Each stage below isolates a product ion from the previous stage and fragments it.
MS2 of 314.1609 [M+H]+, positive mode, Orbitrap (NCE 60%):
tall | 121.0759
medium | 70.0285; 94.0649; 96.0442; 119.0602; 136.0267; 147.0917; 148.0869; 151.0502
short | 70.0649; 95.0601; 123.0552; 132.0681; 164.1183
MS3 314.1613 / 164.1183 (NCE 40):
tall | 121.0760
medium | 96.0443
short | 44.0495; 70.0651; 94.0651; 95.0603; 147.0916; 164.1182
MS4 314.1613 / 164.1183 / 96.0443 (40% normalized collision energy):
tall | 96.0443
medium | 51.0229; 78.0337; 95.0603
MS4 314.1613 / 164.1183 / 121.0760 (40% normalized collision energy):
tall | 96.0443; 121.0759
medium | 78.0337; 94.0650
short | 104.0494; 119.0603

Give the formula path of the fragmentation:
C16H20N5O2+, minus C7H6N2O2 gives C9H14N3+, minus C2H5N gives C7H9N2+
Question: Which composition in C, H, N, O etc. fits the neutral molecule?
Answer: C16H19N5O2
Question: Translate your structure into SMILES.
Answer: COc1ncccc1NC(=O)N1CCN(c2ccccn2)CC1
